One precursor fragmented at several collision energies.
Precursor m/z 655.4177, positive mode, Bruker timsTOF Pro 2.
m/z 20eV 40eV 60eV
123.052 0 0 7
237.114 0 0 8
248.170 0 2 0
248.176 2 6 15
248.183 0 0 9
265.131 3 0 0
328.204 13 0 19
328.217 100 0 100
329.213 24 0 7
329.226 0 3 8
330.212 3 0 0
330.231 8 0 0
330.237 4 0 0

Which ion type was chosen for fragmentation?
[2M+H]+
Which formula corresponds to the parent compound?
C18H25N5O
Structure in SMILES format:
CCN1CCN(c2cccc(NC(=O)c3cnn(C)c3C)c2)CC1
